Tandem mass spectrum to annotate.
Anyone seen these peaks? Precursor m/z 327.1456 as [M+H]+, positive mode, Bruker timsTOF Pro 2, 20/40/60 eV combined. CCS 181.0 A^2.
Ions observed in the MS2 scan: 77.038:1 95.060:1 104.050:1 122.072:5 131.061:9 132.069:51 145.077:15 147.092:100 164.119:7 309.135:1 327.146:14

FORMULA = C17H18N4O3
SMILES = Cc1ccnc(C(NC(=O)Cc2ccc([N+](=O)[O-])cc2)C2CC2)n1
